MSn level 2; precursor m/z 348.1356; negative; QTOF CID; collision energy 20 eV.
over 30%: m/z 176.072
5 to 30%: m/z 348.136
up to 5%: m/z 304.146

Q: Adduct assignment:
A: [M-H]-
Q: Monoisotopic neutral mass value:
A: 349.1426
Q: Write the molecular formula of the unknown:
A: C20H19N3O3
Q: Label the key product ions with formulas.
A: 176.072 C10H10NO2-
Q: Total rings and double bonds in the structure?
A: 13
Q: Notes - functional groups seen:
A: carboxylic acid, amide, benzene ring, pyrazole
Q: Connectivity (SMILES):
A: Cn1nc(CC(=O)N2Cc3ccccc3CC2C(=O)O)c2ccccc21
Q: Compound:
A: 2-[2-(1-methyl-1H-indazol-3-yl)acetyl]-1,2,3,4-tetrahydroisoquinoline-3-carboxylic acid
